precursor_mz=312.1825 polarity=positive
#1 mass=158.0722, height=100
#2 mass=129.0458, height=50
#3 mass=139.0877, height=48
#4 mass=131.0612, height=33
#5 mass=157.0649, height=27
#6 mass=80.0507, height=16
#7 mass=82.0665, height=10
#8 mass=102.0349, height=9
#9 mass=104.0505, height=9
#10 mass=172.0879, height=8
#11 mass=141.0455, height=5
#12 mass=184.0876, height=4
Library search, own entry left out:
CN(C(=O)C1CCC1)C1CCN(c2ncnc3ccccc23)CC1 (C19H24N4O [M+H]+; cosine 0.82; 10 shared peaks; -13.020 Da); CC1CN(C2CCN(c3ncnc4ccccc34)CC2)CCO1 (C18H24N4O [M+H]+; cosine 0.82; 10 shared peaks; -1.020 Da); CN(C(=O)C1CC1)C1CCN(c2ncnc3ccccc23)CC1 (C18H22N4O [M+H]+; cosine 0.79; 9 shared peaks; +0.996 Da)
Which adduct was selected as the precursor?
[M+H]+
Which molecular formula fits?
C17H21N5O
Annotate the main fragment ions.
158.0722 C9H8N3+; 139.0877 C7H11N2O+; 129.0458 C8H5N2+
Which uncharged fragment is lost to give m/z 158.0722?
C8H14N2O
Enter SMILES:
N1(C2CCN(c3ncnc4ccccc34)CC2)CCN(C)C1=O
Instrument:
Bruker timsTOF Pro 2
Collision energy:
60 eV
CCS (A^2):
171.4
